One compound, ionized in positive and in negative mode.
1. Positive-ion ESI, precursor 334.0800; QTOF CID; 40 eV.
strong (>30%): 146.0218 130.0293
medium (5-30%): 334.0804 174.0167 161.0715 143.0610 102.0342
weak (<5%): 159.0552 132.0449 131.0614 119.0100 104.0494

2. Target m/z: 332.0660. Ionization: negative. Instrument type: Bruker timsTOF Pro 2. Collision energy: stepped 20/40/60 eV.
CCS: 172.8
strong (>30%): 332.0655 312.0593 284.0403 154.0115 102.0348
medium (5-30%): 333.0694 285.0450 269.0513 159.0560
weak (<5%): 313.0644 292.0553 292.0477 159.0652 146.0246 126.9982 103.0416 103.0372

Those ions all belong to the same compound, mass 333.0727 from 334.0800 as [M+H]+; 333.0733 from 332.0660 as [M-H]-.
What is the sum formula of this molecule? C16H10F3N3O2. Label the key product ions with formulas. from the [M-H]- precursor, 312.0593 C16H8F2N3O2-, 292.0553 C16H7FN3O2-, 284.0403 C15H6F2N2O2-, 159.0560 C9H7N2O-, 154.0115 C7H2F2NO-. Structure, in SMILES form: c1(F)c(NC(=O)c2nn(C)c(=O)c3ccccc23)ccc(F)c1F.
